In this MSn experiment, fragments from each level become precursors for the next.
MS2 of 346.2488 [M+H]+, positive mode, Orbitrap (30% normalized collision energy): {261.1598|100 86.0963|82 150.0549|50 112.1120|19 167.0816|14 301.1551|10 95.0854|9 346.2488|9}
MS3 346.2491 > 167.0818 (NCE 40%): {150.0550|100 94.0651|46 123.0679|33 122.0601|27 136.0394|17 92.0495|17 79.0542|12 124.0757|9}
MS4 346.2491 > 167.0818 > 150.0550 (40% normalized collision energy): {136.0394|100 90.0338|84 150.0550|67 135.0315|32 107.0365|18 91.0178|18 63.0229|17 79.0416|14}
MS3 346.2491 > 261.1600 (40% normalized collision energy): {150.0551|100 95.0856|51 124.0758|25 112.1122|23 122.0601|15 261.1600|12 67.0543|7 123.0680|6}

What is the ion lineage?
C20H32N3O2+ -(C12H21N)-> C8H11N2O2+ -(H3N)-> C8H8NO2+
C20H32N3O2+ -(C5H11N)-> C15H21N2O2+
FORMULA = C20H31N3O2
SMILES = COc1ccc(CC(=O)NCC2(N3CCCCC3)CCCCC2)nc1
